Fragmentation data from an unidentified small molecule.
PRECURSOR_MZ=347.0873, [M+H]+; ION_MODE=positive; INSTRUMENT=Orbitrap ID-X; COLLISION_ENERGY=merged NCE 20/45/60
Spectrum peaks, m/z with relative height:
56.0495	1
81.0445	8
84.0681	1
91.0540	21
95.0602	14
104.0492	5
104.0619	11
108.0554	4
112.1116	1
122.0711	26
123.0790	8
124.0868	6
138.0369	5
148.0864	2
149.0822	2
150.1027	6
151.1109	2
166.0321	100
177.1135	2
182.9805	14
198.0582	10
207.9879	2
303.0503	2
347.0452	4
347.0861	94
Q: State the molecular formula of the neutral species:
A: C17H18N2O2S2
Q: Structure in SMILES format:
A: COC(=O)c1c(NC(=S)NCc2ccccc2)sc2c1CCC2
